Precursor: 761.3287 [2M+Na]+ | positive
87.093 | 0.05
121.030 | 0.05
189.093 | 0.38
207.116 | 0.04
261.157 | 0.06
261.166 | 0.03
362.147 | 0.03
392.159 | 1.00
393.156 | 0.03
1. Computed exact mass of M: 369.1689
2. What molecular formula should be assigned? C20H23N3O4
3. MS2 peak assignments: 392.159 C20H23N3NaO4+, 189.093 C12H13O2+, 87.093 C4H11N2+
4. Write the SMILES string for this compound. COc1ccc(CNC(=O)NC(c2ccc3c(c2)OCCO3)C2CC2)cn1
5. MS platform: Bruker timsTOF Pro 2
6. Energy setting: 60 eV
7. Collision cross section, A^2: 264.1
